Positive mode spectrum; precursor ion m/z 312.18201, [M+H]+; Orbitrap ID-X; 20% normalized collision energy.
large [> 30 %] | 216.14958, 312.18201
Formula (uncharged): C17H21N5O. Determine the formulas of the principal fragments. 216.14958 C13H18N3+. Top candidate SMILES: c1nccc(=O)n1CC1CCN(c2ncnc3c2CCC3)CC1.
